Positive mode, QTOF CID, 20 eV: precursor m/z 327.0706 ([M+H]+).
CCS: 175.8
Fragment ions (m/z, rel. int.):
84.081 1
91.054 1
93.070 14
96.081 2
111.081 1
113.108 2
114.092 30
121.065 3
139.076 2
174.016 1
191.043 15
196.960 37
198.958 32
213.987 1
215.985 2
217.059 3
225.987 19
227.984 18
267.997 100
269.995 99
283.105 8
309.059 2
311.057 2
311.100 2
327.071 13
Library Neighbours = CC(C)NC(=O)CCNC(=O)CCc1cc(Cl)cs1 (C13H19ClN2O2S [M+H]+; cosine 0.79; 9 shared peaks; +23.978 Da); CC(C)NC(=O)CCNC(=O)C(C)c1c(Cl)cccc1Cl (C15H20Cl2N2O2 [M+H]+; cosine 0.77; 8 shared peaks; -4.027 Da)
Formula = C14H19BrN2O2
Precursor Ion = C14H20BrN2O2+
Groups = amide; benzene ring; aryl bromide
Smiles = CCCNC(=O)CCNC(=O)c1cc(C)cc(Br)c1
